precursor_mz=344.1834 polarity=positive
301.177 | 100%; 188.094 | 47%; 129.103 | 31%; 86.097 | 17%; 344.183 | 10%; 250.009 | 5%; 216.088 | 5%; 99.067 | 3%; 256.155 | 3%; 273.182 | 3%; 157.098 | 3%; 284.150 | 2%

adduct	[M+H]+
neutral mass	343.1757
formula	C16H21N7O2
fragments	301.177 C15H21N6O+; 273.182 C14H21N6+; 256.155 C14H18N5+; 216.088 C10H10N5O+; 188.094 C9H10N5+; 129.103 C6H13N2O+; 99.067 C3H7N4+; 86.097 C5H12N+
groups	urea; pyrazole; pyrimidine
smiles	CCCCC(NC(N)=O)c1nc(-c2cnn3c(C)cc(C)nc23)no1
instrument	Bruker timsTOF Pro 2
collision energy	20 eV
ccs	181.7
